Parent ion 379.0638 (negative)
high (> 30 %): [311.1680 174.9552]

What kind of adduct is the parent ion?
[M+Cl]-
Give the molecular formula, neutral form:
C16H16N4O3S
Which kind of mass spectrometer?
Orbitrap ID-X
Which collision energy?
30% (normalized)
